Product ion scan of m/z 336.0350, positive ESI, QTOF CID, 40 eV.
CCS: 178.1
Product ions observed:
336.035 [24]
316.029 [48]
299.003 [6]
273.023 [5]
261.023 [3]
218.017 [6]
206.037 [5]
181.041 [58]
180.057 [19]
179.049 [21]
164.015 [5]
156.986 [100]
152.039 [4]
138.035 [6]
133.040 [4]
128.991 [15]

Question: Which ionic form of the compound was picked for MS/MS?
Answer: [M+H]+
Question: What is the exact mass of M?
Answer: 335.0273
Question: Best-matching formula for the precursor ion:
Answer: C15H9ClF2N3O2+
Question: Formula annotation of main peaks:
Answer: 316.029 C15H8ClFN3O2+; 299.003 C15H5ClFN2O2+; 180.057 C8H7FN3O+; 138.035 C7H5FNO+
Question: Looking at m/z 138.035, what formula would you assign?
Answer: C7H5FNO+
Question: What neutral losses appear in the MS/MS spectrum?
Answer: FH (hydrogen fluoride) to 316.029
Question: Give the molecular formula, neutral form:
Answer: C15H8ClF2N3O2
Question: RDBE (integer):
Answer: 12
Question: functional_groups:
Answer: amide, benzene ring, pyrimidine, aryl fluoride, aryl chloride
Question: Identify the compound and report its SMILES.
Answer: O=C(Nc1cc2c(=O)[nH]cnc2cc1F)c1ccc(F)c(Cl)c1
